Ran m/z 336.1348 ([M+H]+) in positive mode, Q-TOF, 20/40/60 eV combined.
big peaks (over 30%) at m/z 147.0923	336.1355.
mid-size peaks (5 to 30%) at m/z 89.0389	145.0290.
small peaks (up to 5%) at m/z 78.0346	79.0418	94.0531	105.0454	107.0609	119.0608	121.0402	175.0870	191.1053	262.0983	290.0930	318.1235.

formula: C19H17N3O3
smiles: O=C(NC1CCCN(c2cccnc2)C1=O)c1cc2ccccc2o1
